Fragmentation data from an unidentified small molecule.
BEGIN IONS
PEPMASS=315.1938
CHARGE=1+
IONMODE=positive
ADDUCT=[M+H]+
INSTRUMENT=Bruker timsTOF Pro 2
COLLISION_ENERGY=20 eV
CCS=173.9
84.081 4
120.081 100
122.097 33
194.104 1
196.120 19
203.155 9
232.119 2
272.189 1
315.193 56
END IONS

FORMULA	C16H22N6O
SMILES	n1cn(C2CCCN(Cc3ccc(C)nc3C)C2)nc1C(N)=O
